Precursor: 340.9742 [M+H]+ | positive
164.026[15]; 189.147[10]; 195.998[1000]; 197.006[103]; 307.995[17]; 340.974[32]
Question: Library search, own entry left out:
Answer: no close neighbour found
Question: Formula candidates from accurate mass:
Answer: C15H5ClF3O2P (+0.4 ppm), C9H7ClF2N4O2S2 (+0.7 ppm), C17H3ClF2N2S (-1.3 ppm), C14H10Cl2N2S2 (+2.0 ppm), C10H3ClFN6O3P (-2.2 ppm); 53 CHNOPSFCl formulas within 5 ppm
Question: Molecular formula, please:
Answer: C14H10Cl2N2S2
Question: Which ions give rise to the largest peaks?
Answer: 197.006 C9H8ClNS+, 195.998 C9H7ClNS+
Question: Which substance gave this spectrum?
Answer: 5-chloro-2-({4-[(5-chloro-2-pyridinyl)sulfanyl]-2-butynyl}sulfanyl)pyridine
Question: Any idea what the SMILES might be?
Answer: Clc1ccc(SCC#CCSc2ccc(Cl)cn2)nc1
Question: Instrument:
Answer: Orbitrap ID-X
Question: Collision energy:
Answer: NCE 20
